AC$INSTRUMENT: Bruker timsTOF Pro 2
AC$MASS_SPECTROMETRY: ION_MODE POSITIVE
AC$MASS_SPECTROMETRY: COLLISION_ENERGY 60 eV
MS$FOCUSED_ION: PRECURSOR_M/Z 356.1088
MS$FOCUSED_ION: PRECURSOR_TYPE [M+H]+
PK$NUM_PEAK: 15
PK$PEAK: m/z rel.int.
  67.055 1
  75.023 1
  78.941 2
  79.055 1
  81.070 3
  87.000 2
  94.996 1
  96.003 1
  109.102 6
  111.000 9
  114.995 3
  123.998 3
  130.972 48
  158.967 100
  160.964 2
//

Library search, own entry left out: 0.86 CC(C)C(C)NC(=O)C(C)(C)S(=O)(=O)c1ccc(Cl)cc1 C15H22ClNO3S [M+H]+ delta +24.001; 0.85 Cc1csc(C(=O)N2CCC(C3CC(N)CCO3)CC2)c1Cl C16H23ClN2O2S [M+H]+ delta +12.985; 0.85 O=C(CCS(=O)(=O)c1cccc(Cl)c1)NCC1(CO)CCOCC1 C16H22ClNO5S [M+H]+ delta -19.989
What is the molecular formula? C17H22ClNO3S
Candidate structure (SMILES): O=C(CCS(=O)(=O)c1ccc(Cl)cc1)NCCC1=CCCCC1
What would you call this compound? 3-(4-chlorobenzenesulfonyl)-N-[2-(cyclohex-1-en-1-yl)ethyl]propanamide
